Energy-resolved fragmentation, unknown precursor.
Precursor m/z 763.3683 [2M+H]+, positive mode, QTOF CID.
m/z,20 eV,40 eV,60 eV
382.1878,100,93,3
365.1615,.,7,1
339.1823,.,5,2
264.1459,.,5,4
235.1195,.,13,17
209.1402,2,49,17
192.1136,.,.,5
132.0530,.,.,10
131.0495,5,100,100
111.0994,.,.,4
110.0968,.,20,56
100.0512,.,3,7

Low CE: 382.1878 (C20H24N5O3+) most intense. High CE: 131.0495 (C9H7O+) most intense.
1. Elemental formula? C20H23N5O3
2. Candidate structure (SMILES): Cn1c(C2C(C3CC3)CCN2C(=O)NCc2cc3ccccc3o2)n[nH]c1=O
